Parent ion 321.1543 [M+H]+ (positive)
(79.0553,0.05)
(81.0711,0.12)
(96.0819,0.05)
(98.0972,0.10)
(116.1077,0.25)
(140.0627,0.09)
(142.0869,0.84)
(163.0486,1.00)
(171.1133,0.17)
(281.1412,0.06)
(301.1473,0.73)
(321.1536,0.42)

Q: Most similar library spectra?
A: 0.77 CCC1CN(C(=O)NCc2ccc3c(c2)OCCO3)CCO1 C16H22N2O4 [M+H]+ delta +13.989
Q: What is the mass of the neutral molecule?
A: 320.1460
Q: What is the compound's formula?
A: C13H19F3N4O2
Q: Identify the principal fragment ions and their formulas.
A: 301.1473 C13H19F2N4O2+; 281.1412 C13H18FN4O2+; 171.1133 C8H15N2O2+; 163.0486 C6H6F3N2+; 142.0869 C7H12NO2+; 116.1077 C6H14NO+; 98.0972 C6H12N+; 81.0711 C6H9+
Q: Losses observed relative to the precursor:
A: FH (hydrogen fluoride) to 301.1473
Q: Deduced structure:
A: CC1CN(C(=O)NCc2cn(C)nc2C(F)(F)F)CC1CO
Q: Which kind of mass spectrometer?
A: Bruker timsTOF Pro 2
Q: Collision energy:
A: 20/40/60 eV combined
Q: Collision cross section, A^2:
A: 170.5
